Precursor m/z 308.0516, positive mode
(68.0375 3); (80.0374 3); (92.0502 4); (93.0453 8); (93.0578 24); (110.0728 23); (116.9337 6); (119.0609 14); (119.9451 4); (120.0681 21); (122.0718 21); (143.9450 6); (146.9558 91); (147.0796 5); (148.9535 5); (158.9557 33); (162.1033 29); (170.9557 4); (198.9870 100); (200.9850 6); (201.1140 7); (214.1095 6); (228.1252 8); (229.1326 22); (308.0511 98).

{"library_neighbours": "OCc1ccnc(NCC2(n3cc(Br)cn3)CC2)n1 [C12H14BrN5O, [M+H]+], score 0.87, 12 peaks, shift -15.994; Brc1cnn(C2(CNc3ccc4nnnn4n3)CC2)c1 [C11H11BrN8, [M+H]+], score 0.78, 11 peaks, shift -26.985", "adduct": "[M+H]+", "formula": "C12H14BrN5", "fragments": "229.1326 C12H15N5+, 198.9870 C7H8BrN2+, 162.1033 C9H12N3+, 158.9557 C4H4BrN2+, 146.9558 C3H4BrN2+, 122.0718 C6H8N3+, 120.0681 C7H8N2+, 110.0728 C5H8N3+", "groups": "pyrazole; pyrimidine; aryl bromide", "smiles": "Cc1cnc(NCC2(n3cc(Br)cn3)CC2)nc1", "name": "N-{[1-(4-bromo-1H-pyrazol-1-yl)cyclopropyl]methyl}-5-methylpyrimidin-2-amine", "instrument": "Bruker timsTOF Pro 2", "collision_energy": "stepped 20/40/60 eV"}
